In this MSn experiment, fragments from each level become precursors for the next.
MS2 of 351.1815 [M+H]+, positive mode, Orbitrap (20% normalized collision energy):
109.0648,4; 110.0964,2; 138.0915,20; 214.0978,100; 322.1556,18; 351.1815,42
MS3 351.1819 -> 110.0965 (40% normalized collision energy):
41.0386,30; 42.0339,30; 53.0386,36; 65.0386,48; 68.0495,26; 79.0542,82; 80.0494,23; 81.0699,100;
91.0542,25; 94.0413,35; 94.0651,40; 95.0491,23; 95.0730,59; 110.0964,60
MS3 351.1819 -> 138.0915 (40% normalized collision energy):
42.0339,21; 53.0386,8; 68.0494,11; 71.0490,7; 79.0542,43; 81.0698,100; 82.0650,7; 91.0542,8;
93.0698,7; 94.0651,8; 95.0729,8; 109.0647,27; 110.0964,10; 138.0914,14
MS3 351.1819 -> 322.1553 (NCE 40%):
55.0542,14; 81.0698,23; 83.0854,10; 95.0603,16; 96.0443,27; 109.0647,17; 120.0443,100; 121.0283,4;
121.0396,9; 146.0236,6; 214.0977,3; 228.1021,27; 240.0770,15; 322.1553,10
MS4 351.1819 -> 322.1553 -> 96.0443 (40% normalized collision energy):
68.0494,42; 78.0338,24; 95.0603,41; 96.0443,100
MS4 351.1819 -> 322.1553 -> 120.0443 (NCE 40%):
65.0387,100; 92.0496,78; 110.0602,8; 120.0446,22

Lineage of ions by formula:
C20H23N4O2+ -(C13H11N3O2)-> C7H12N+
C20H23N4O2+ -(C12H11N3O)-> C8H12NO+
C20H23N4O2+ -(CH3N)-> C19H20N3O2+ -(C14H14N2O)-> C5H6NO+
C20H23N4O2+ -(CH3N)-> C19H20N3O2+ -(C12H14N2O)-> C7H6NO+
{"formula": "C20H22N4O2", "smiles": "O=C(Nc1cccnc1)c1ccc(NC(=O)C2CC23CCNCC3)cc1"}
